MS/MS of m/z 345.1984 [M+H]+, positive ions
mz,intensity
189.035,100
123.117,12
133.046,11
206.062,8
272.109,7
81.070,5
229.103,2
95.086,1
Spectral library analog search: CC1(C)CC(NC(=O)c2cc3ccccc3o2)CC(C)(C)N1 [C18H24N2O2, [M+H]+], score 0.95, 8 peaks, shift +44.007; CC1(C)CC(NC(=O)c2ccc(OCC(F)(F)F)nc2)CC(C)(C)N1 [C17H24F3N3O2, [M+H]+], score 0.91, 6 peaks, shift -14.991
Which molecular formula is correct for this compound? C20H25FN2O2
Determine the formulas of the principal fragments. 189.035 C11H6FO2+; 133.046 C9H6F+; 123.117 C9H15+
Resolved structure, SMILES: CC1(C)CC(NC(=O)c2ccc(-c3ccc(F)cc3)o2)CC(C)(C)N1
Which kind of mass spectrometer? Bruker timsTOF Pro 2
Energy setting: 40 eV
CCS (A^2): 188.3
